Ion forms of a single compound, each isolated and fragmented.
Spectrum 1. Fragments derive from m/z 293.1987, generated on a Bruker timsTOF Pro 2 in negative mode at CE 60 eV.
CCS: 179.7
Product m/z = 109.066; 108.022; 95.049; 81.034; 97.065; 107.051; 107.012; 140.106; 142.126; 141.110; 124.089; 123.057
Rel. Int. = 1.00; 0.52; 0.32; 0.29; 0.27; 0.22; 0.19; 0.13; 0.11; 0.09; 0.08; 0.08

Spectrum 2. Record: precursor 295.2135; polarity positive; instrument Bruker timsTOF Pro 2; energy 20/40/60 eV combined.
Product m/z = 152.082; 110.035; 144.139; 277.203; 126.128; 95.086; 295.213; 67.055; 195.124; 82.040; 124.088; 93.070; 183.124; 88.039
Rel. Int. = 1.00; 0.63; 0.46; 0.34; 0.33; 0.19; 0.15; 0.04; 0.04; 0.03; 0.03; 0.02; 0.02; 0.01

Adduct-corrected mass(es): 294.2060 from 293.1987 as [M-H]-, 294.2062 from 295.2135 as [M+H]+.
Molecular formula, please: C15H26N4O2
MS2 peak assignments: from the [M+H]+ precursor, 277.203 C15H25N4O+; 152.082 C7H10N3O+; 144.139 C8H18NO+; 126.128 C8H16N+; 110.035 C4H4N3O+
Report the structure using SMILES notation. CCCn1cc(NC(=O)N(C)CC2CCCCC2O)cn1
Best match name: 1-[(2-hydroxycyclohexyl)methyl]-1-methyl-3-(1-propyl-1H-pyrazol-4-yl)urea
